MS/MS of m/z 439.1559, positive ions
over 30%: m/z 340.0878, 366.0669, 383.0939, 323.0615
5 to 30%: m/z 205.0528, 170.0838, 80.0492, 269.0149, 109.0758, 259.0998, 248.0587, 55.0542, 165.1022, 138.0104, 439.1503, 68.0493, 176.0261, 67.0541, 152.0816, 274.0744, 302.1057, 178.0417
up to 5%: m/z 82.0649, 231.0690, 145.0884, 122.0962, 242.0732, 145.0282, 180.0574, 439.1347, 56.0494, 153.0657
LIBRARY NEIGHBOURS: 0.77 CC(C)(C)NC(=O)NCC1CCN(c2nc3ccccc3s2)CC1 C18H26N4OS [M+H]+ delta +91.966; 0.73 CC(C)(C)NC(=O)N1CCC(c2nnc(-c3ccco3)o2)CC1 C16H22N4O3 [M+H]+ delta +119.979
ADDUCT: [M+H]+
FORMULA: C20H27ClN4O3S
FRAGMENTS: 383.0939 C16H20ClN4O3S+, 366.0669 C16H17ClN3O3S+, 340.0878 C15H19ClN3O2S+, 323.0615 C15H16ClN2O2S+, 205.0528 C11H10ClN2+
NAME: 1-{1-[5-(4-CHLOROPHENYL)-4-METHYL-1,1-DIOXIDO-3-ISOTHIAZOLYL]-4-PIPERIDINYL}-3-(2-METHYL-2-PROPANYL)UREA
SMILES: CC1=C(c2ccc(Cl)cc2)S(=O)(=O)N=C1N1CCC(NC(=O)NC(C)(C)C)CC1
INSTRUMENT: Orbitrap ID-X, MSn scans merged into one pseudo-MS2
COLLISION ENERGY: NCE 15/20/40/60 merged
